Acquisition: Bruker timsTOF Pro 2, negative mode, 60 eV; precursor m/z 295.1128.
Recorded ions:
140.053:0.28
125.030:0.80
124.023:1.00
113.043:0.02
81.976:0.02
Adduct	[M-H]-
Neutral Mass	296.1195
Formula	C14H20N2O3S
Precursor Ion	C14H19N2O3S-
Smiles	CC(NC(=O)C1CC1C(=O)O)c1nc(C(C)(C)C)cs1
Name	2-{[1-(4-tert-butyl-1,3-thiazol-2-yl)ethyl]carbamoyl}cyclopropane-1-carboxylic acid
